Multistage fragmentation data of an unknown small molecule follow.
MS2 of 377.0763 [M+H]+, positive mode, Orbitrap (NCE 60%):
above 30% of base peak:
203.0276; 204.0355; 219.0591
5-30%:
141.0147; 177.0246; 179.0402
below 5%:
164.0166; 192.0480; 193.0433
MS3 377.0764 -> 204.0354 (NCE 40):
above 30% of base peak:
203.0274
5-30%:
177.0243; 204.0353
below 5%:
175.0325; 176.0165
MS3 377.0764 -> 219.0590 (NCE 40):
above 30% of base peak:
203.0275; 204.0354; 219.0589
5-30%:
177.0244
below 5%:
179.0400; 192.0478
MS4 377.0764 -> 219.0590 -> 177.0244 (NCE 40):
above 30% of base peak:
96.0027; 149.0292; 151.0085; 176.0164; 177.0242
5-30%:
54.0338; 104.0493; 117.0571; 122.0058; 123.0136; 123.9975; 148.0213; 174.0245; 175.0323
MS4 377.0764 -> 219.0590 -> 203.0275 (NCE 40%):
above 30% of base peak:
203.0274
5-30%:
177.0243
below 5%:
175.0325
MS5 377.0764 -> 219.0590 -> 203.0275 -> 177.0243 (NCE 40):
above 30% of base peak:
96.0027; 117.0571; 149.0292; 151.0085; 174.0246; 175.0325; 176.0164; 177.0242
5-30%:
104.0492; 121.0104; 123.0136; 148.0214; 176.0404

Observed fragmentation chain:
C18H15F2N2O3S+ -(C8H7F2O2)-> C10H8N2OS+
C18H15F2N2O3S+ -(C7H4F2O2)-> C11H11N2OS+ -(C2H4N)-> C9H7NOS+
C18H15F2N2O3S+ -(C7H4F2O2)-> C11H11N2OS+ -(CH4)-> C10H7N2OS+ -(CN)-> C9H7NOS+
{"formula": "C18H14F2N2O3S", "smiles": "COc1cccc2sc(N3CC(OC(=O)c4c(F)cccc4F)C3)nc12"}
